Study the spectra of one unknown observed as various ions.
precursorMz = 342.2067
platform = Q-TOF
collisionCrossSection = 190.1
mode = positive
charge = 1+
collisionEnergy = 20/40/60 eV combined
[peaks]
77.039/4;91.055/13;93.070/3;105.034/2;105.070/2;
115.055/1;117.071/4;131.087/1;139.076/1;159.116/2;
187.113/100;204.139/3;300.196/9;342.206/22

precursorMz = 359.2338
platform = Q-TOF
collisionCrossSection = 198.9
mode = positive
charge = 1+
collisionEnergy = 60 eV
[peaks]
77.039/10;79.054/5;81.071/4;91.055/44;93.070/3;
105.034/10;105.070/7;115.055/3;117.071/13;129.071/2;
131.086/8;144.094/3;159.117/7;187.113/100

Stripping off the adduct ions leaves 358.2260 from 342.2067 as [M+H-NH3]+, 358.2265 from 359.2338 as [M+H]+.
1. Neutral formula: C21H30N2O3
2. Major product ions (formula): from the [M+H]+ precursor, 187.113 C13H15O+; 117.071 C9H9+; 105.034 C7H5O+; 91.055 C7H7+; 77.039 C6H5+
3. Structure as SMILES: NC(=O)CC(NC(=O)c1ccc(C2CCCCC2)cc1)C1CCOCC1
